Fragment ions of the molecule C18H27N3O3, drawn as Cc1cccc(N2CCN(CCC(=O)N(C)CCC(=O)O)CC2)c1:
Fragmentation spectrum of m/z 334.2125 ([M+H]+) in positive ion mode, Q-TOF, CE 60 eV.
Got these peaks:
strong (>30%): 91.0549 118.0659 146.0970 174.1157
medium (5-30%): 70.0662 105.0707 130.0659 131.0735 159.0925 173.1080
weak (<5%): 107.0735 117.0579 131.0607 158.0968 188.1309 189.1389
CCS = 186.7
